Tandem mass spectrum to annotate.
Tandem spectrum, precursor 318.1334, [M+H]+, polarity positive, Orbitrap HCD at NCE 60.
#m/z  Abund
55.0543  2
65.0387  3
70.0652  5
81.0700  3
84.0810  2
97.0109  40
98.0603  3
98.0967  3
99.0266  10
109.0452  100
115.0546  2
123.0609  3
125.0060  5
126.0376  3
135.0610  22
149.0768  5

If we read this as [M+H]+, the neutral should be 318.1334 - 1.0073 = 317.1261 Da.
Formula: C18H20FNOS, +3.7 ppm, RDBE 9 (one of 23 candidates at 5 ppm).
Explaining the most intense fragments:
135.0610 C9H8F+, loss of C9H13NOS
109.0452 C7H6F+, loss of C11H15NOS; fluorobenzyl
99.0266 C5H7S+, loss of C13H14FNO
97.0109 C5H5S+, loss of C13H16FNO
70.0652 C4H8N+, loss of C14H13FOS
Which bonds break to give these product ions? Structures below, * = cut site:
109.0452 *C(*)c1ccc(F)cc1
99.0266 *Cc1cccs1
97.0109 *Cc1cccs1
Confirmed: O=C(Cc1cccs1)N1CCCCC(c2ccc(F)cc2)C1 (C18H20FNOS).
